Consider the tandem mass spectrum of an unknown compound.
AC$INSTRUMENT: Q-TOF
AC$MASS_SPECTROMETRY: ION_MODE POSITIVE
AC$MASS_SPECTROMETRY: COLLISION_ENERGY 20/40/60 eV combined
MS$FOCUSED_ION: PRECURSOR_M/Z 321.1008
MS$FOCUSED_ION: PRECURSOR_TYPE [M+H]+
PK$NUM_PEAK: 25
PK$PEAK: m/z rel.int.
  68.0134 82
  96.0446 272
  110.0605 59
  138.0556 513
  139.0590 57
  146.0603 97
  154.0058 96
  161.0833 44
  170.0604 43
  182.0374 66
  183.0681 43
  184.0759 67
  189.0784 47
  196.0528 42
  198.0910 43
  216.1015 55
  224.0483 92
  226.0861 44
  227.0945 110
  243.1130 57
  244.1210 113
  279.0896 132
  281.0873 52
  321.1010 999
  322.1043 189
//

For [M+H]+ the neutral molecule weighs 321.1008 - 1.0073 = 320.0935.
Formula: C16H17ClN2O3, +2.4 ppm, RDBE 9 (one of 75 candidates at 10 ppm).
Main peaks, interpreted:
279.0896 C14H16ClN2O2+, loss of C2H2O
244.1210 C14H16N2O2+, loss of C2H2ClO
243.1130 C14H15N2O2+, loss of C2H3ClO
182.0374 C9H9ClNO+, loss of C7H9NO2
154.0058 C7H5ClNO+, loss of C9H13NO2
146.0603 C9H8NO+, loss of C7H10ClNO2
138.0556 C7H8NO2+, loss of C9H10ClNO
110.0605 C6H8NO+, loss of C10H10ClNO2
96.0446 C5H6NO+, loss of C11H12ClNO2
Output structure CCc1noc(C)c1C(=O)N1CC(C)Oc2c(Cl)cccc21, formula C16H17ClN2O3.
